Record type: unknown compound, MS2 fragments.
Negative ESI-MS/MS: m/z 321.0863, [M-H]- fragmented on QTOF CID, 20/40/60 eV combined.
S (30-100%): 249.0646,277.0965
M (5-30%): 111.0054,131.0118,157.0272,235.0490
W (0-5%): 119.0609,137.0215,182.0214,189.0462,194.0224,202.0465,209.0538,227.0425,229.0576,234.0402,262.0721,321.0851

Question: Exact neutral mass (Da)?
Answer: 322.0929
Question: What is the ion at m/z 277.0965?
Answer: C15H12F3N2-
Question: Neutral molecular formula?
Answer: C16H13F3N2O2
Question: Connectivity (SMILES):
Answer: c1(C=Cc2ncc(C(=O)O)c(C(C)C)n2)cc(F)c(F)c(F)c1
